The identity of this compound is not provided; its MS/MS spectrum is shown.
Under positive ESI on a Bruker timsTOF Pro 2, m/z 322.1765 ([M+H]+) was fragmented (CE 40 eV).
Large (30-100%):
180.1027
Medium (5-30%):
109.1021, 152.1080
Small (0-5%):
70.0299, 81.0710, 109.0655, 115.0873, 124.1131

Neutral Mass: 321.1689
Precursor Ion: C16H24N3O4+
Fragments: 180.1027 C10H14NO2+, 152.1080 C9H14NO+, 81.0710 C6H9+
Formula: C16H23N3O4
Rdbe: 7
Groups: amide, lactam, imide
Smiles: C12CCCCC1C(=O)N(C(C)C(=O)NC1CCCNC1=O)C2=O
